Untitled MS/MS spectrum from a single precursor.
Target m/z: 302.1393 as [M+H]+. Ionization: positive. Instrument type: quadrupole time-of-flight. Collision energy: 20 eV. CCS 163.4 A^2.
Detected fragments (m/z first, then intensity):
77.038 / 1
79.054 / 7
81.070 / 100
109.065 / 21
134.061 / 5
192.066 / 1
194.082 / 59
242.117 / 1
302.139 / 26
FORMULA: C17H19NO4
SMILES: COC(=O)C1CN(C(=O)C2CC=CCC2)c2ccccc2O1
